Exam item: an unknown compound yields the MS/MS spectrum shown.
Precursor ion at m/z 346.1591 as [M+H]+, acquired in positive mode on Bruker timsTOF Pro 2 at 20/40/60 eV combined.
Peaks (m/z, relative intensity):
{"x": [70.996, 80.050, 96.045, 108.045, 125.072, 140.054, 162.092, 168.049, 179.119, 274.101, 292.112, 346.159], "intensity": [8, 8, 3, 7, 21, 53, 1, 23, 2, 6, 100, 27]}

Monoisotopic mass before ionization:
345.1511
Molecular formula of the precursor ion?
C18H24N3O2S+
List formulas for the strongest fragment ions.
292.112 C14H18N3O2S+; 274.101 C14H16N3OS+; 168.049 C8H10NOS+; 140.054 C7H10NS+; 125.072 C6H9N2O+; 108.045 C6H6NO+; 80.050 C5H6N+
Anyone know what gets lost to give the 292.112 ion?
C4H6
Proposed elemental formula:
C18H23N3O2S
What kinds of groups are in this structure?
amide; pyridine; thiazole
Compound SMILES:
CC(C)c1nc(CC(=O)NCc2ccnc(OCC3CC3)c2)cs1
Name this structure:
N-{[2-(cyclopropylmethoxy)pyridin-4-yl]methyl}-2-[2-(propan-2-yl)-1,3-thiazol-4-yl]acetamide
